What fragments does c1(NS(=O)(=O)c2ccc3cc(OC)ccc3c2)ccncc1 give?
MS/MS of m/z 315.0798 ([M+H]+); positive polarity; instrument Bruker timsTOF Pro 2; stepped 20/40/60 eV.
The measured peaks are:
dominant (30-100%): 142.0417 [C10H6O+] 157.0651 [C11H9O+] 315.0804 [C16H15N2O3S+]. intermediate (5-30%): 93.0450 [C5H5N2+] 94.0527 [C5H6N2+] 114.0466 [C9H6+] 127.0546 [C10H7+] 128.0620 [C10H8+] 145.0651 [C10H9O+] 157.0071 [C5H5N2O2S+] 173.0602. minor (0-5%): 67.0418.
